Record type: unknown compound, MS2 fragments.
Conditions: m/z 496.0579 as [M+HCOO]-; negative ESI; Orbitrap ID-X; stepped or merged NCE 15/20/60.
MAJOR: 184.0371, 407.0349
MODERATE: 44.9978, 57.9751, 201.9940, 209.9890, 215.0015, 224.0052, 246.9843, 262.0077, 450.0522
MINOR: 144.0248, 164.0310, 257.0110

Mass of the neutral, [M+HCOO]- basis: 496.0579 - 44.9982 = 451.0597 Da
formula_candidates=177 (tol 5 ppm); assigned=C18H13ClF3N7S; error=+0.7 ppm; rdbe=14
Key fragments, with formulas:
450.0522 C18H12ClF3N7S-, loss of formic acid from the adduct (CH2O2)
257.0110 C9H4F3N4S-, loss of C10H10ClN3O2
224.0052 C9H7ClN3S-, loss of C10H7F3N4O2
These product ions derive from Cn1c(SCc2nnnn2-c2ccc(C(F)(F)F)cc2)nnc1-c1ccccc1Cl, molecular formula C18H13ClF3N7S.
